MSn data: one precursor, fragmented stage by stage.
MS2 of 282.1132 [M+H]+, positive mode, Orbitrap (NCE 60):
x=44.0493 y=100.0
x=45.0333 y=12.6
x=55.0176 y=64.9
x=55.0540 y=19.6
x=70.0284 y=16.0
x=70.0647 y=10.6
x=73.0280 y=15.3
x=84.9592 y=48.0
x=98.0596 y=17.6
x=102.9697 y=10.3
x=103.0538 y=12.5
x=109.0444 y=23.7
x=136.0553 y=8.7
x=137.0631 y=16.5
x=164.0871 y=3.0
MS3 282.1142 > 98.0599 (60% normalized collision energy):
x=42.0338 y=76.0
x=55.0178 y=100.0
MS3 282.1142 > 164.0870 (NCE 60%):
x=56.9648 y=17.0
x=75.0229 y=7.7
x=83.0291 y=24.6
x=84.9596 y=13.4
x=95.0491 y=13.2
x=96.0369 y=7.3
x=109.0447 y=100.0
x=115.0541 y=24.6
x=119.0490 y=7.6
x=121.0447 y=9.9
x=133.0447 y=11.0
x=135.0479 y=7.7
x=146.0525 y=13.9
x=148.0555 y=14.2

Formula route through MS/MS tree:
C14H17FNO4+ -(C9H9FO3)-> C5H8NO+
C14H17FNO4+ -(C4H6O4)-> C10H11FN+
- what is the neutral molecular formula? C14H16FNO4
- 2D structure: O=C(O)CCC(=O)N1CCOC(c2ccc(F)cc2)C1
